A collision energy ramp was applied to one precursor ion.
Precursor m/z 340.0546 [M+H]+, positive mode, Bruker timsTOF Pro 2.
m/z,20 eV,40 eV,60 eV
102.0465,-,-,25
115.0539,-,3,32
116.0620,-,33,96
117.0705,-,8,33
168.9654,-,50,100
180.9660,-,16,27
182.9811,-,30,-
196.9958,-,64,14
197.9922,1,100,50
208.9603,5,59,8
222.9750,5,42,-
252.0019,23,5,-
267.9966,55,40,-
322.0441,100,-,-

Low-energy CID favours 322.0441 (C15H17BrNO2+), whereas high-energy CID favours 168.9654 (C7H6Br+).
Question: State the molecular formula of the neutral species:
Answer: C15H18BrNO3
Question: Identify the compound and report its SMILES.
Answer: CCC(O)CN1C(=O)CC(C)(c2ccc(Br)cc2)C1=O
Question: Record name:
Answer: 3-(4-bromophenyl)-1-(2-hydroxybutyl)-3-methylpyrrolidine-2,5-dione
